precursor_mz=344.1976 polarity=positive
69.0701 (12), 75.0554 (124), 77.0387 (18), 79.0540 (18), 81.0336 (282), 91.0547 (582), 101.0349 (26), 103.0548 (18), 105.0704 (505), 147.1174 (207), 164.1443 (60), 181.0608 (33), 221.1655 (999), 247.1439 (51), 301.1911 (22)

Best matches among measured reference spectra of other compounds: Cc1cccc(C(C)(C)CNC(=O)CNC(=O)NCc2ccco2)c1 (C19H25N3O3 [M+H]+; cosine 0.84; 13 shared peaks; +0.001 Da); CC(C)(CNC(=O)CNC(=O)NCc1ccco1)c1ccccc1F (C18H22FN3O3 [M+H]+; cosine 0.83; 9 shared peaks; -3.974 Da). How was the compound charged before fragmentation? [M+H]+. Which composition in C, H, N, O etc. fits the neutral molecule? C19H25N3O3. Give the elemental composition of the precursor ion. C19H26N3O3+. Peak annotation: 221.1655 C13H21N2O+; 147.1174 C11H15+; 105.0704 C8H9+; 81.0336 C5H5O+; 75.0554 C2H7N2O+. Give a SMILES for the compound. CC(NC(=O)CNC(=O)NCc1ccco1)C(C)(C)c1ccccc1. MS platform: Bruker timsTOF Pro 2. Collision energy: stepped 20/40/60 eV. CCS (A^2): 185.0.
